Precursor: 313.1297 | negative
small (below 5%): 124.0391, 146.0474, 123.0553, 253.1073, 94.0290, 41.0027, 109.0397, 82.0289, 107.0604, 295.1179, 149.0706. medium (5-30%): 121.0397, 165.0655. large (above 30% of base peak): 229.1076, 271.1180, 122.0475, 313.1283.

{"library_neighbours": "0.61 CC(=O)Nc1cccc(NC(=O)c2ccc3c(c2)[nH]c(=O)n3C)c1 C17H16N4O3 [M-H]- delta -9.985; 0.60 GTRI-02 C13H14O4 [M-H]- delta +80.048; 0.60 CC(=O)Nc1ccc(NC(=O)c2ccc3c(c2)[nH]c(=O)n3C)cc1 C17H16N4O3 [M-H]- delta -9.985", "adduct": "[M-H]-", "candidate_formulas": "C10H19N8O2P (+0.4 ppm), C16H18N4O3 (-2.9 ppm), C10H23ClN4O5 (+4.1 ppm); 20 CHNOPSFCl formulas within 5 ppm", "formula": "C16H18N4O3", "fragments": "271.1180 C14H15N4O2-, 229.1076 C12H13N4O-, 165.0655 C8H9N2O2-, 122.0475 C6H6N2O-, 121.0397 C6H5N2O-", "neutral_losses": "C2H2O (ketene) to 271.1180", "smiles": "CC(=O)Nc1ccc(Oc2ccc(NC(C)=O)c(N)c2)cc1N", "name": "N-{4-[4-(acetylamino)-3-aminophenoxy]-2-aminophenyl}acetamide", "instrument": "Orbitrap ID-X", "collision_energy": "merged NCE 20/30/60"}
